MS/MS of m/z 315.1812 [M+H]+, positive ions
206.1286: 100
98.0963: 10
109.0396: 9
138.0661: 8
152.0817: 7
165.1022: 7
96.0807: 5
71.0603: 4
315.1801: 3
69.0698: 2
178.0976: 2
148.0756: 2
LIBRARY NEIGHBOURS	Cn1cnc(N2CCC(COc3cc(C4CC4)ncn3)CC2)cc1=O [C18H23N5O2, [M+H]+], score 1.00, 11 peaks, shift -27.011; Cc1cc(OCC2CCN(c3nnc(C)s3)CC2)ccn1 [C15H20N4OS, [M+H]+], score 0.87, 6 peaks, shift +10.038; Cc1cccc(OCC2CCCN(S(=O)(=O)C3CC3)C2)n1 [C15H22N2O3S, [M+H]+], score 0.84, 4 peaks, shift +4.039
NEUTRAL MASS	314.1743
CANDIDATE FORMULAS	C17H22N4O2 (-1.1 ppm), C9H24ClFN8O (-2.0 ppm), C14H28F2O3S (+3.8 ppm); 16 CHNOPSFCl formulas within 5 ppm
FORMULA	C17H22N4O2
SMILES	Cc1cccnc1OCC1CCN(c2cc(=O)n(C)cn2)CC1
INSTRUMENT	Orbitrap ID-X
COLLISION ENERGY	merged NCE 15/20/60
